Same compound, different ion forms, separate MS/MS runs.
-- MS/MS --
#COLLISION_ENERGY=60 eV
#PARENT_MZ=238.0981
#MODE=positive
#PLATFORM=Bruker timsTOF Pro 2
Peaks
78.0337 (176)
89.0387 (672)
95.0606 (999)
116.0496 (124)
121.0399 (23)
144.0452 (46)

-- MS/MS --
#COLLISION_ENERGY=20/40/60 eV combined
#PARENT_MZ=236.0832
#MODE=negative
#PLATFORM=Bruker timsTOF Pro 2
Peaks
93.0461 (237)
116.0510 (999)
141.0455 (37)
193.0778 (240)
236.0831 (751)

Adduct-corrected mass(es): 237.0908 from 238.0981 as [M+H]+; 237.0905 from 236.0832 as [M-H]-.
What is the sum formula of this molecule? C14H11N3O
Major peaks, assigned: from the [M-H]- precursor, 141.0455 C9H5N2-; 116.0510 C8H6N-; 93.0461 C5H5N2-
Canonical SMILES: O=C(Nc1ccncc1)c1cc2ccccc2[nH]1
Name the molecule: N-(pyridin-4-yl)-1H-indole-2-carboxamide
